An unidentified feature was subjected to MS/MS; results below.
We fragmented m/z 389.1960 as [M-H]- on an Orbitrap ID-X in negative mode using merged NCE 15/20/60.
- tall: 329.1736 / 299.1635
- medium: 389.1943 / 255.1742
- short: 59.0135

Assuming [M-H]-, what neutral mass results? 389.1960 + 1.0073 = 390.2033 Da.
Neutral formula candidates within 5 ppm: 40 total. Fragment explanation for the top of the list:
C16H31N4O5P +0.2 ppm, 100%
C17H31ClN4O4 -0.3 ppm, 100%
C12H28F2N6O6 -1.4 ppm, 100%
C15H27FN6O5 +1.5 ppm, 100%
C22H30O6 -2.5 ppm, 100%
Coverage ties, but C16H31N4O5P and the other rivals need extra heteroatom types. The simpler C22H30O6 is right (-2.5 ppm; RDBE 8).
Major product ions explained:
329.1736 C20H25O4-, loss of acetic acid (C2H4O2)
299.1635 C19H23O3-, loss of C3H6O3
255.1742 C18H23O-, loss of C4H6O5
59.0135 C2H3O2-, loss of C20H26O4; acetate or sugar cross-ring ion
Rough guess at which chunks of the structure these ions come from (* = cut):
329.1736 *C1C=C(C(=O)O)C2(CO)CCC(C)C(C)(CCc3ccoc3)C2C1
299.1635 *C1C=C(C(=O)O)C2(*)CCC(C)C(C)(CCc3ccoc3)C2C1
59.0135 *OC(C)=O
Which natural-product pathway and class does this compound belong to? Terpenoids / Diterpenoids / Colensane and Clerodane diterpenoids
Structure: C1=C(C(=O)O)C2(CO)CCC(C)C(C)(CCc3ccoc3)C2CC1OC(C)=O (C22H30O6).
